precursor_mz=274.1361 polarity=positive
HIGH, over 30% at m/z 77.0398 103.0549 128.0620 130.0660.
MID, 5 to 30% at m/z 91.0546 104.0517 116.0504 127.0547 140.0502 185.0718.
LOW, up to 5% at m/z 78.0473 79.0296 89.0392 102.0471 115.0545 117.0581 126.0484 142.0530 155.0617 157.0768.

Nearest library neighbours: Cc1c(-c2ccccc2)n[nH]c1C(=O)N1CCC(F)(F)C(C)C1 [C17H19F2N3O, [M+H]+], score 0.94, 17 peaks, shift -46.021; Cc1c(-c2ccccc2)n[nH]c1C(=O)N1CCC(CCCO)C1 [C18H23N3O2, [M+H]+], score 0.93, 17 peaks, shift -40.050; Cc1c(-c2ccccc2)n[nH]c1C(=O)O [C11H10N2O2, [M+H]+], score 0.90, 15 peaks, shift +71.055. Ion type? [M+H]+. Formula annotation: C15H16FN3O. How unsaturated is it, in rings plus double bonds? 9. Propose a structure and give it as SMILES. Cc1c(-c2ccccc2)n[nH]c1C(=O)N1CC(CF)C1. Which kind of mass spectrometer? Bruker timsTOF Pro 2. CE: 60 eV.
